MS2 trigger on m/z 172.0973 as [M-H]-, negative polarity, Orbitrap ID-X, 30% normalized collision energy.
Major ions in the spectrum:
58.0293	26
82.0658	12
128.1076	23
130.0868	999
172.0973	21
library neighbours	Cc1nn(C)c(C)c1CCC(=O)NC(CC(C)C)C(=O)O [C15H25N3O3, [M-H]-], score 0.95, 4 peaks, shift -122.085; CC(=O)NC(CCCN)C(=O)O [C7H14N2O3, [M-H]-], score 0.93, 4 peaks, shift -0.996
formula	C8H15NO3
fragments	130.0868 C6H12NO2-
np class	Amino acids and Peptides; Small peptides
name	N-Acetyl-L-leucine
smiles	CC(=O)NC(CC(C)C)C(=O)O
reported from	Phaseolus vulgaris, Mus musculus
